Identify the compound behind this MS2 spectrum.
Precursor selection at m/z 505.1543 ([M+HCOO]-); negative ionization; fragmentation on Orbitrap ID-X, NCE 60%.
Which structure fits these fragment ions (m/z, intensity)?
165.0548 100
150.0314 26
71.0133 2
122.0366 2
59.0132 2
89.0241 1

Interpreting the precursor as [M+HCOO]- gives M = 505.1543 - 44.9982, i.e. 460.1561 Da.
Candidate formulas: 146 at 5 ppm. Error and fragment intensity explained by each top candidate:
C18H27F3O10 +1.0 ppm, 100%
C24H28O7S +1.1 ppm, 100%
C20H28O12 -4.3 ppm, 100%
Rather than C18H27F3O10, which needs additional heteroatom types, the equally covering C20H28O12 is selected (-4.3 ppm, RDBE 7).
Diagnostic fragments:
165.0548 C9H9O3-, loss of C12H20O11
150.0314 C8H6O3-, loss of C13H23O11
Answer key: Paeonolide (C20H28O12); SMILES COc1ccc(C(C)=O)c(OC2OC(COC3OCC(O)C(O)C3O)C(O)C(O)C2O)c1
